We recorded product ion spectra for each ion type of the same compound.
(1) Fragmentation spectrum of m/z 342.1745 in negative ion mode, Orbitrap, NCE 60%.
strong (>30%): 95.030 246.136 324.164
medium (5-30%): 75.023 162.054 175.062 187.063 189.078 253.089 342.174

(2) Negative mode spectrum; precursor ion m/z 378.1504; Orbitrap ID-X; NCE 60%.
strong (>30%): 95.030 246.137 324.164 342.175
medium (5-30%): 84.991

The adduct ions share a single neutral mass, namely 343.1818 from 342.1745 as [M-H]-; 343.1810 from 378.1504 as [M+Cl]-.
Q: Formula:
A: C18H22FN5O
Q: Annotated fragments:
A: from the [M+Cl]- precursor, 342.175 C18H21FN5O-, 324.164 C18H19FN5-, 246.137 C12H16N5O-, 95.030 C6H4F-
Q: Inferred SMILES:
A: Cc1nc(N2CCN(C)CC2)nc(C)c1NC(=O)c1cccc(F)c1
